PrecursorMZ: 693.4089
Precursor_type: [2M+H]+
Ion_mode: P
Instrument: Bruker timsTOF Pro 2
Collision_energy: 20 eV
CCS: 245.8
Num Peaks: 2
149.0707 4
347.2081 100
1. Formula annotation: C18H26N4O3
2. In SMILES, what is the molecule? CN(C)c1ccc(C(=O)N2CCC(C3CCC(C(N)=O)O3)CC2)cn1
